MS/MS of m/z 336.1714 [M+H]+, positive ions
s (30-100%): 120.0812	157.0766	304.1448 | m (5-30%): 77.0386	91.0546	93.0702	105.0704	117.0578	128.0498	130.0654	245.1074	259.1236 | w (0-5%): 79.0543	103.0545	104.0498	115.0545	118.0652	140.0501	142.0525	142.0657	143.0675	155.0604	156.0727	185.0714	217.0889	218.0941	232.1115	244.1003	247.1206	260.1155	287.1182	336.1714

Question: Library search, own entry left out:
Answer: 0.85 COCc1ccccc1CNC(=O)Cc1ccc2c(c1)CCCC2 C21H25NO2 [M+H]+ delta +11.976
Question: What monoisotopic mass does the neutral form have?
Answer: 335.1634
Question: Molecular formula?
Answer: C20H21N3O2
Question: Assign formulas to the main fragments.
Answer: 304.1448 C19H18N3O+; 157.0766 C10H9N2+; 130.0654 C9H8N+; 128.0498 C9H6N+; 120.0812 C8H10N+; 105.0704 C8H9+; 93.0702 C7H9+; 77.0386 C6H5+
Question: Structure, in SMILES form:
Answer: COCc1ccccc1CNC(=O)Cc1cnn(-c2ccccc2)c1
Question: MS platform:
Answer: Bruker timsTOF Pro 2
Question: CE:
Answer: stepped 20/40/60 eV
Question: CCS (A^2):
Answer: 185.2
